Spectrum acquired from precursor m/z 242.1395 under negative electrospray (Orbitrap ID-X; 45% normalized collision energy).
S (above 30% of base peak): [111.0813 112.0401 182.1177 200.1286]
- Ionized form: [M-H]-
- Exact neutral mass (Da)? 243.1471
- Which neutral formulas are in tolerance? C12H21NO4 (-1.2 ppm), C13H22FNS (+4.4 ppm)
- Formula: C12H21NO4
- Exercise: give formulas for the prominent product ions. 200.1286 C10H18NO3-; 182.1177 C10H16NO2-; 112.0401 C5H6NO2-; 111.0813 C7H11O-
- What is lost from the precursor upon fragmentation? C2H2O (ketene) to 200.1286
- Resolved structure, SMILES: CC(=O)NC(C)C(=O)CCCCC(C)C(=O)O
